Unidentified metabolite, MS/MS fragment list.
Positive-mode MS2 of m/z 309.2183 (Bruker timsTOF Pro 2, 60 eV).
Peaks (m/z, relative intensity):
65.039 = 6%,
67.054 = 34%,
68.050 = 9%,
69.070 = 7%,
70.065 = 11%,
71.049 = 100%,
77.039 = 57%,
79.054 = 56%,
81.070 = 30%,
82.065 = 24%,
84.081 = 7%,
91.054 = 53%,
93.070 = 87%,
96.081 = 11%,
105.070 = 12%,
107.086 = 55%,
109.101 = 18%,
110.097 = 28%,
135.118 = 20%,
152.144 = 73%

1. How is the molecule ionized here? [M+H]+
2. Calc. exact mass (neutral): 308.2100
3. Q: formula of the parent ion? C17H29N2O3+
4. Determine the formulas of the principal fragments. 152.144 C10H18N+; 93.070 C7H9+; 79.054 C6H7+; 77.039 C6H5+; 71.049 C4H7O+
5. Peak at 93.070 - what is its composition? C7H9+
6. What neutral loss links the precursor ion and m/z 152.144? C7H11NO3
7. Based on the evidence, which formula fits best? C17H28N2O3
8. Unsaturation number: 5
9. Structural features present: amide; piperidine; pyrrolidine
10. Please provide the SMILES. CC(=O)NC(C)CC1CC2CCC(C1)N2C(=O)C1CCCO1
